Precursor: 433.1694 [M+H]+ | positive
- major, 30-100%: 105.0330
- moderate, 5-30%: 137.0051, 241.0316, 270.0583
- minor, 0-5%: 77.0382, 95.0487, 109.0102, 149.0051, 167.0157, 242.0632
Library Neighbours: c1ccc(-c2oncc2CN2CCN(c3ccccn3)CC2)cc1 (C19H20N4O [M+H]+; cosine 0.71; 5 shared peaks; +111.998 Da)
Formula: C24H24N4O2S
Smiles: O=C(c1ccccc1)N1CCc2sc(C(=O)N3CCN(c4ccccn4)CC3)cc2C1
Name: 1-{5-BENZOYL-4H,5H,6H,7H-THIENO[3,2-C]PYRIDINE-2-CARBONYL}-4-(PYRIDIN-2-YL)PIPERAZINE
Instrument: Orbitrap ID-X
Collision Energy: NCE 60
